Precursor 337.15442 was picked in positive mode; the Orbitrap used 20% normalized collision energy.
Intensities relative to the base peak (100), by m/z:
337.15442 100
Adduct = [M+H]+
Candidate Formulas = C20H20N2O3 (-0.7 ppm), C16H24F3O2P (+1.6 ppm), C13H26ClN4O2P (-3.1 ppm), C15H20F4N2O2 (+3.1 ppm), C17H21FN2O4 (-4.1 ppm); 27 CHNOPSFCl formulas within 5 ppm
Formula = C20H20N2O3
Precursor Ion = C20H21N2O3+
Smiles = CC(C)Oc1ccc(C(=O)NCc2cncc(-c3ccoc3)c2)cc1
